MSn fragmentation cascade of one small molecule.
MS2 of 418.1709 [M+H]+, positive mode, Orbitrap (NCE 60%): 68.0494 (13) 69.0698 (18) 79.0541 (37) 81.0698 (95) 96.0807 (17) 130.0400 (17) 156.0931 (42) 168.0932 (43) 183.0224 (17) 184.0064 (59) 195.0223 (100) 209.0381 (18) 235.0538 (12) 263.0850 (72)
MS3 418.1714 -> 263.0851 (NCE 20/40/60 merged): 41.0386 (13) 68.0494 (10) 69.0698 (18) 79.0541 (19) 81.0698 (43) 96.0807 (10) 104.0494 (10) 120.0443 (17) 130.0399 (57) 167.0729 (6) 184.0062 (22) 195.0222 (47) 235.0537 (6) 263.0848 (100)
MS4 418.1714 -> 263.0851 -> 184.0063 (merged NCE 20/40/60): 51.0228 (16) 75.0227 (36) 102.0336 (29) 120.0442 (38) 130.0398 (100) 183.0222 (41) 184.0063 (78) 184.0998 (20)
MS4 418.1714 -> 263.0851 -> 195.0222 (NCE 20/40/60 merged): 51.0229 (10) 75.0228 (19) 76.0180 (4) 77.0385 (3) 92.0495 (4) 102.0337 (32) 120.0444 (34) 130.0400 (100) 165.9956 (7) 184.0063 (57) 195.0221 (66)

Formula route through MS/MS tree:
C20H25FN5O2S+ -(C7H10FN3)-> C13H15N2O2S+ -(C5H8)-> C8H7N2O2S+
- MolecularFormula: C20H24FN5O2S
- Proposed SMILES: CCc1ncnc(N(C)CC2CCN(C3=NS(=O)(=O)c4ccccc43)CC2)c1F
